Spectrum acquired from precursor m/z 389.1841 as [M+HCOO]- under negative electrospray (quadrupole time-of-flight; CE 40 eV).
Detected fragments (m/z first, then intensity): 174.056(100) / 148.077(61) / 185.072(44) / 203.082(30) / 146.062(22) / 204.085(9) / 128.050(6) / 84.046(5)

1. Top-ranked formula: C18H24N4O3
2. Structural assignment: CNC(=O)c1cccc(CCNC(=O)N2CC(N3CCCC3=O)C2)c1
